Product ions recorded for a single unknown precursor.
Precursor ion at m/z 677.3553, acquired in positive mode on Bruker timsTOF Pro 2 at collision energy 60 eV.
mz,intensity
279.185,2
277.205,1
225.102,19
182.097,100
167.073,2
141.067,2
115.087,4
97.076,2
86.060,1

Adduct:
[2M+H]+
Fragment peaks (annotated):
225.102 C14H13N2O+; 182.097 C13H12N+; 115.087 C5H11N2O+
What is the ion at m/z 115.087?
C5H11N2O+
Molecular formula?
C19H22N4O2
Rings/DBs:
11
In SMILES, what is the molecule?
c1cncc(-c2ccc(C(C)NC(=O)N3CCNC(=O)CC3)cc2)c1
